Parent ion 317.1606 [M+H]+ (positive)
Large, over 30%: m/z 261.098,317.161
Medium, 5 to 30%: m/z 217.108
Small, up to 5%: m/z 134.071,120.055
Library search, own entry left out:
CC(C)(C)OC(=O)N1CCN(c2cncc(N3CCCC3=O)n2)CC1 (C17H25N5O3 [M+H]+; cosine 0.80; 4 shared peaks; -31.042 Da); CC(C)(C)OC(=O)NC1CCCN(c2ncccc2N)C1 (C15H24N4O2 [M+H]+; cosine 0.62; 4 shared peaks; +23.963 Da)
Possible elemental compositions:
C14H22F2N4S (0.0 ppm), C16H20N4O3 (-0.7 ppm), C8H22ClFN8O2 (-1.6 ppm), C12H24F3N2O2P (+1.8 ppm), C15H24O7 (+3.5 ppm); 20 CHNOPSFCl formulas within 5 ppm
Formula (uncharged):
C16H20N4O3
Annotated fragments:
261.098 C12H13N4O3+; 217.108 C11H13N4O+
What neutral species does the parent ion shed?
C4H8 (butene) to 261.098, C5H8O2 (a Boc group, as isobutene + CO2) to 217.108
Q: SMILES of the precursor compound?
CC(C)(C)OC(=O)N1CC(Cc2nc(-c3ccncc3)no2)C1
MS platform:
Orbitrap ID-X
CE:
20% (normalized)
